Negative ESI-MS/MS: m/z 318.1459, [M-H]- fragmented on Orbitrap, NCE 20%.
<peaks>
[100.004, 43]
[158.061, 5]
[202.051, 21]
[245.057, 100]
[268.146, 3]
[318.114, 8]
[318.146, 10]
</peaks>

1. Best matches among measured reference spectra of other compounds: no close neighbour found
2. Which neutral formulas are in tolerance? C16H21N3O4 (-0.1 ppm), C16H27ClFNS (-1.6 ppm), C11H21F4N3O3 (+4.0 ppm), C17H17N7 (-4.3 ppm); 16 CHNOPSFCl formulas within 5 ppm
3. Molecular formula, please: C16H21N3O4
4. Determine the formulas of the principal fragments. 268.146 C16H18N3O-; 245.057 C12H9N2O4-; 202.051 C11H8NO3-; 158.061 C10H8NO-; 100.004 C3H2NO3-
5. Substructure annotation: carboxylic acid; phenol; urea; benzene ring; indole
6. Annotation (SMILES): CC(C)N(C)C(=O)NC(Cc1c[nH]c2ccc(O)cc12)C(=O)O
